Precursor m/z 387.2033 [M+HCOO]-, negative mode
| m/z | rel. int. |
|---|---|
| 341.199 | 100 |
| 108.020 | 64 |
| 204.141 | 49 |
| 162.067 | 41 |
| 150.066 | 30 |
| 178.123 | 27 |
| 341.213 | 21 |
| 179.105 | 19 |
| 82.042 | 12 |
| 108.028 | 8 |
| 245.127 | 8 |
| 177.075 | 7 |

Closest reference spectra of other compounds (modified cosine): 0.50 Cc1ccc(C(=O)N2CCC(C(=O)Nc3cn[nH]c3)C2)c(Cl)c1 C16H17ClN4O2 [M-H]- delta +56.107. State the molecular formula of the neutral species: C19H26N4O2. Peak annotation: 341.199 C19H25N4O2-, 204.141 C13H18NO-, 178.123 C11H16NO-, 162.067 C8H8N3O-, 150.066 C7H8N3O-, 108.020 C4H2N3O-, 82.042 C3H4N3-. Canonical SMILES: O=C(Nc1cn[nH]c1)C1CCCN1C(=O)C12CC3CC(CC(C3)C1)C2. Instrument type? Bruker timsTOF Pro 2. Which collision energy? 60 eV. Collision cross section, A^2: 193.0.
